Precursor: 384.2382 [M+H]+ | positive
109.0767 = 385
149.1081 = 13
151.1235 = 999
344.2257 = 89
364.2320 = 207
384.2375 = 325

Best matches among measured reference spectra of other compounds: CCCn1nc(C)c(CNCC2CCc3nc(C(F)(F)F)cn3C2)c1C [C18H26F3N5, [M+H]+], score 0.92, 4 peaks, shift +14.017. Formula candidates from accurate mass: C19H28F3N5 (+3.2 ppm), C18H32F3NO4 (+6.7 ppm), C14H31F2N7OS (+7.9 ppm); 33 CHNOPSFCl formulas within 10 ppm. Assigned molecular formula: C19H28F3N5. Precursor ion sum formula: C19H29F3N5+. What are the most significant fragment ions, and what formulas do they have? 364.2320 C19H28F2N5+; 151.1235 C9H15N2+; 109.0767 C6H9N2+. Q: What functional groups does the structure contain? tertiary amine, imidazole, pyrazole, trifluoromethyl. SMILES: CCCn1nc(C)c(CN(C)CC2CCc3nc(C(F)(F)F)cn3C2)c1C. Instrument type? Bruker timsTOF Pro 2. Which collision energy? stepped 20/40/60 eV. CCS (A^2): 176.9.
